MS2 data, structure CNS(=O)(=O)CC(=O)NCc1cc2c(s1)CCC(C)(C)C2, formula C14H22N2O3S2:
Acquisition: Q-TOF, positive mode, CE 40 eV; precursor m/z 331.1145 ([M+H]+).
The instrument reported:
strong (>30%): 123.027 179.090
medium (5-30%): 126.045
weak (<5%): 84.043 137.039 149.061
Collision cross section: 259.9
